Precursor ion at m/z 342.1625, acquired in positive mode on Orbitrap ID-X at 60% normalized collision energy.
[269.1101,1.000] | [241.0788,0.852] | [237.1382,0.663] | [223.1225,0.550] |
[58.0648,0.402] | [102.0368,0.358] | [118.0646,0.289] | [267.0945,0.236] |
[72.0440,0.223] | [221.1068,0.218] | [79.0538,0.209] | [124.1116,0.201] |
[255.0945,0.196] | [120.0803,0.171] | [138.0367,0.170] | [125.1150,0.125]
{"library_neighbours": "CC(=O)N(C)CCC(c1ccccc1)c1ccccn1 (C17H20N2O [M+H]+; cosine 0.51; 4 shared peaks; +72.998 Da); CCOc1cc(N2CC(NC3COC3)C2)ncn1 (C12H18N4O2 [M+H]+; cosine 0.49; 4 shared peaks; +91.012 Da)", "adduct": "[M+H]+", "neutral_mass": "341.1562", "formula": "C19H23N3OS", "rdbe": "10", "smiles": "Cc1cccc(-c2nc3c(c(SCC(=O)N(C)C)n2)CCCC3)c1"}
